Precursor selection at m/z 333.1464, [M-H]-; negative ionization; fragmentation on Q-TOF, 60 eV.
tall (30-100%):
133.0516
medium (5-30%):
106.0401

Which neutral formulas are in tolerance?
C18H18N6O (-1.6 ppm), C10H20ClFN10 (-2.5 ppm), C16H25F2O3P (+8.2 ppm); 48 CHNOPSFCl formulas within 10 ppm
Write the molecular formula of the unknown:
C18H18N6O
Give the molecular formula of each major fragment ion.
106.0401 C5H4N3-
Annotated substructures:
urea, benzene ring, pyridine
What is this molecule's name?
3-[(4-cyclopropylphenyl)methyl]-1-[2-(1H-1,2,4-triazol-1-yl)pyridin-3-yl]urea
Predicted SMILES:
O=C(NCc1ccc(C2CC2)cc1)Nc1cccnc1-n1cncn1
